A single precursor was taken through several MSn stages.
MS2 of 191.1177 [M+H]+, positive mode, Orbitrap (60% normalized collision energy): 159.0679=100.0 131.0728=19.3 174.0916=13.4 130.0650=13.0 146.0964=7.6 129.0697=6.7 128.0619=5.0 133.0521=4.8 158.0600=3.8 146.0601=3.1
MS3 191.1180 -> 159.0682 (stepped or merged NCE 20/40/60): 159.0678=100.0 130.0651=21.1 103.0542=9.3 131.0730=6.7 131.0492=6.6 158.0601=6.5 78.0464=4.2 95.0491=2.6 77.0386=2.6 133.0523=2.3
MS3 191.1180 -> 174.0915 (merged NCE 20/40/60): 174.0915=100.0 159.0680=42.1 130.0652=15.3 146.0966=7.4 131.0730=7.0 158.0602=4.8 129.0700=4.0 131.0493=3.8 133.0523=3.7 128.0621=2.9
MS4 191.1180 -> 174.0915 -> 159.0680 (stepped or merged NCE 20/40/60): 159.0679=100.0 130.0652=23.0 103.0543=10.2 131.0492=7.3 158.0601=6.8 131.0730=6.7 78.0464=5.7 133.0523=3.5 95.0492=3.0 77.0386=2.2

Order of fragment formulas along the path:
C11H15N2O+ -(CH6N)-> C10H9NO+
C11H15N2O+ -(H3N)-> C11H12NO+ -(CH3)-> C10H9NO+
Question: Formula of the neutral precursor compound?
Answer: C11H14N2O
Question: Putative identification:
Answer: 2-Methyl-5-hydroxytryptamine
Question: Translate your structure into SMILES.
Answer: c1cc(O)cc2c(CCN)c(C)[nH]c12
